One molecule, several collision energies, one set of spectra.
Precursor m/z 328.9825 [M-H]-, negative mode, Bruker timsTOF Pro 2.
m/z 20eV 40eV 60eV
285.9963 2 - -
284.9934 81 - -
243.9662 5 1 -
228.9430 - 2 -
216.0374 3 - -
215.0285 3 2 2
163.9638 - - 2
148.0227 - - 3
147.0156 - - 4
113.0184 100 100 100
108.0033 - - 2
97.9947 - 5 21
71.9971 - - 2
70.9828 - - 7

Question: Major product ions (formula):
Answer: 284.9934 C11H10ClN2OS2-, 113.0184 C4H5N2S-
Question: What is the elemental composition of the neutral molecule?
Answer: C12H11ClN2O3S2
Question: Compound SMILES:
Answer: CC(C(=O)NCc1nc(C(=O)O)cs1)c1ccc(Cl)s1
